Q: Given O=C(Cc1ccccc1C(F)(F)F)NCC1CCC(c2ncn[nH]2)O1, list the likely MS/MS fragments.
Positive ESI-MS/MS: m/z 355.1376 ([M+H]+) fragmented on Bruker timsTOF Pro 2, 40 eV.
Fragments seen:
[96.0566:6],[98.0358:18],[107.0613:3],[108.0565:20],[110.0721:6],[122.0718:10],[124.0880:11],[134.0720:100],[151.0986:13],[152.0824:66],[159.0425:69],[169.1092:22],[295.1193:4]
CCS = 177.0
